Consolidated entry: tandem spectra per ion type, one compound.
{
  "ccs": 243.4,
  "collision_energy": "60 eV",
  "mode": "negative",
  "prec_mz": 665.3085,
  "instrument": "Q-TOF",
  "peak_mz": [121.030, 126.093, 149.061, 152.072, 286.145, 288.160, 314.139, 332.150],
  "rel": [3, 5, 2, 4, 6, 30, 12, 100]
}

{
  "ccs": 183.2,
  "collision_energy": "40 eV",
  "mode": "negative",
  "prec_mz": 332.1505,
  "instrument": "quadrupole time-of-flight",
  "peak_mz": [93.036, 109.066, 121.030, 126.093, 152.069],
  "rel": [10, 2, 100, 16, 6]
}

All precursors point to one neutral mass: 333.1579 from 665.3085 as [2M-H]-, 333.1578 from 332.1505 as [M-H]-.
Candidate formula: C18H23NO5. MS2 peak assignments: from the [2M-H]- precursor, 332.150 C18H22NO5-, 314.139 C18H20NO4-, 288.160 C17H22NO3-, 286.145 C17H20NO3-, 126.093 C7H12NO-. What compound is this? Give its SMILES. O=C(O)C1CCCC(C(=O)NCCc2ccc3c(c2)OCCO3)C1.
